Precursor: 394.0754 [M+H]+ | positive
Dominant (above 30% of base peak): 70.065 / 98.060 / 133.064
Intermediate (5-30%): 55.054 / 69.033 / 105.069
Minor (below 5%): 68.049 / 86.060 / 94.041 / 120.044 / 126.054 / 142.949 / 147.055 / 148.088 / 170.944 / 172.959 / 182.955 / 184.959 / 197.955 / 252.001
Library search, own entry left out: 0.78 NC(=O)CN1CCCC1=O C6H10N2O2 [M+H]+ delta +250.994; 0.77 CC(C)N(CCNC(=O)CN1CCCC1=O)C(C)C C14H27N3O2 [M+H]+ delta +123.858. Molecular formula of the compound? C17H20BrN3O3. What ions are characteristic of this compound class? 70.065 = pyrrolinium (proline/pyrrolidine immonium). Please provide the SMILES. o1nc(C(Oc2ccc(Br)cc2)C(C)C)nc1CN1CCCC1=O. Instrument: Orbitrap ID-X. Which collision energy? NCE 60%.
